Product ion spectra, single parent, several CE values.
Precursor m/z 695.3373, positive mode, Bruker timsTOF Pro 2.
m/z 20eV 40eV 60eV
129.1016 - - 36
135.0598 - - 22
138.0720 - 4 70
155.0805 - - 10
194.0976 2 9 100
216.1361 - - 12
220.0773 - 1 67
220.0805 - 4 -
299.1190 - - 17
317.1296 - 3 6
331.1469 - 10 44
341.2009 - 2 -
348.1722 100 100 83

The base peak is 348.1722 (C18H23FN3O3+) when the collision energy is low and 194.0976 (C11H13FNO+) when it is high.
{"adduct": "[2M+H]+", "fragments": "348.1722 C18H23FN3O3+, 299.1190 C17H16FN2O2+, 220.0773 C12H11FNO2+, 194.0976 C11H13FNO+, 155.0805 C7H11N2O2+, 135.0598 C9H8F+, 129.1016 C6H13N2O+", "formula": "C18H22FN3O3", "smiles": "CN1C(=O)CC(C(=O)NC2CCNC(=O)CC2)C1c1ccc(F)cc1", "name": "rac-(2R,3R)-2-(4-fluorophenyl)-1-methyl-5-oxo-N-(7-oxoazepan-4-yl)pyrrolidine-3-carboxamide"}
